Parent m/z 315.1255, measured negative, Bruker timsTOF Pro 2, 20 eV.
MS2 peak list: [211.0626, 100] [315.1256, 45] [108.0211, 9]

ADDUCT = [M-H]-
NEUTRAL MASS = 316.1324
PRECURSOR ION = C19H15N4O-
FRAGMENTS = 211.0626 C11H7N4O-; 108.0211 C4H2N3O-
FORMULA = C19H16N4O
RDBE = 14
GROUPS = amide, nitrile, benzene ring, pyrazole
NAME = 3-cyano-N-[1-(2-phenylethyl)-1H-pyrazol-5-yl]benzamide
SMILES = N#Cc1cccc(C(=O)Nc2ccnn2CCc2ccccc2)c1
